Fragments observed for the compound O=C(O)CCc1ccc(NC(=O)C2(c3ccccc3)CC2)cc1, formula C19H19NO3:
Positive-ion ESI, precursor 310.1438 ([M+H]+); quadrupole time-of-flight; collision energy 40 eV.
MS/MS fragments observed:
big peaks	117.071
mid-size peaks	91.055 115.055 118.066 122.061 172.077 222.128 282.149
small peaks	106.066 221.085 222.091 250.123
Ion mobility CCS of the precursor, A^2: 178.6
